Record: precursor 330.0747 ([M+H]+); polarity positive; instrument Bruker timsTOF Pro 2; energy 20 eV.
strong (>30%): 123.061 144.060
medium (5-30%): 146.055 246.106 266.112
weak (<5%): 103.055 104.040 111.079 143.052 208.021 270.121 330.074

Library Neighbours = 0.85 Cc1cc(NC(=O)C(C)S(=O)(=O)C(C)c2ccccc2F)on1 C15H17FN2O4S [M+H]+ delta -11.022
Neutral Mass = 329.0668
Formula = C13H16FN3O2S2
Smiles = CC(c1ccccc1F)S(=O)(=O)Cc1nsc(N(C)C)n1
